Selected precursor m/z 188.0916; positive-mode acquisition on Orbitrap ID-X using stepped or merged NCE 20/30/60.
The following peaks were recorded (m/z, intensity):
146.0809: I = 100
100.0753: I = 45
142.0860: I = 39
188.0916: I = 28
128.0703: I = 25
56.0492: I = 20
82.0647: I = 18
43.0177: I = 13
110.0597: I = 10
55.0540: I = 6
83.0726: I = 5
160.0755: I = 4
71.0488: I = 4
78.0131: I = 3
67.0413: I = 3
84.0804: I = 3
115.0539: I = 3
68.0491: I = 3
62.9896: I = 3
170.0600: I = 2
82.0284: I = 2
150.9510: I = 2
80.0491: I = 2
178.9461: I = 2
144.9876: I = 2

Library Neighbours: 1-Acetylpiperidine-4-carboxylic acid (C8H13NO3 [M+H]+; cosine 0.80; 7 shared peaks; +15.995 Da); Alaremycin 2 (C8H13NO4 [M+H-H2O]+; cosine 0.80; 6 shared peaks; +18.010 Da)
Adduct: [M+H]+
Candidate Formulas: C8H13NO4 (-0.7 ppm)
Formula: C8H13NO4
Precursor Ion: C8H14NO4+
Fragments: 146.0809 C6H12NO3+, 142.0860 C7H12NO2+, 100.0753 C5H10NO+
Neutral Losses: C2H2O (ketene) to 146.0809; CH2O2 (formic acid (or H2O + CO)) to 142.0860
Smiles: CC(=O)N1CCCC(O)(C(=O)O)C1
